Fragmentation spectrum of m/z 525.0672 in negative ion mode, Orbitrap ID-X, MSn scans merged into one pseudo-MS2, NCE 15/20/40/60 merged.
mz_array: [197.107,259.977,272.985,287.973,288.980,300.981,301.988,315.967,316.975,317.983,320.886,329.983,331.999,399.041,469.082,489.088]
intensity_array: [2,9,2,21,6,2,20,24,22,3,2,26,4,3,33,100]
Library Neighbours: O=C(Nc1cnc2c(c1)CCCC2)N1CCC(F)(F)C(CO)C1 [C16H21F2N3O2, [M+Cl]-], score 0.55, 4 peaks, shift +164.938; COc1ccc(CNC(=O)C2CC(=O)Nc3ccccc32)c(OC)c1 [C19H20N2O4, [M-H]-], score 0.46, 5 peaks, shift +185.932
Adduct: [M+Cl]-
Neutral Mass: 490.0975
Formula: C23H21Cl2FN4O3
Fragments: 489.088 C23H20Cl2FN4O3-, 469.082 C23H19Cl2N4O3-, 329.983 C15H6Cl2N3O2-
Rdbe: 14
Class: Benzodiazines
Groups: amide; methoxy; aniline nitrogen; benzene ring; piperidine; pyrimidine; aryl fluoride
Smiles: COc1cc2ncnc(Nc3ccc(Cl)c(Cl)c3F)c2cc1OC1CCN(C(=O)C=C)CC1
Name: Poziotinib
